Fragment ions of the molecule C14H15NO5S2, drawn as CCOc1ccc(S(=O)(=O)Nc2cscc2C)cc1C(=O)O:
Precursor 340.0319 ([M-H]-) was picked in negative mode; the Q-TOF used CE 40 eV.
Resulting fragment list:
mass_to_charge: [139.993, 121.029, 155.988, 108.022, 112.022, 92.027, 76.032, 168.997, 93.035, 105.035, 174.977, 111.015, 252.016, 268.010, 137.004, 204.048]
intensity: [999, 337, 333, 284, 254, 194, 156, 103, 94, 89, 78, 73, 61, 52, 32, 27]
label: ["C6H4O2S-", "C7H5O2-", "C6H4O3S-", "C6H4O2-", "C5H6NS-", "C6H4O-", "C6H4-", "C7H5O3S-", "C6H5O-", "C7H5O-", "C5H5NO2S2-", "C5H5NS-", "C11H10NO2S2-", "C11H10NO3S2-", null, null]
Ion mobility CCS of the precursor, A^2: 176.2
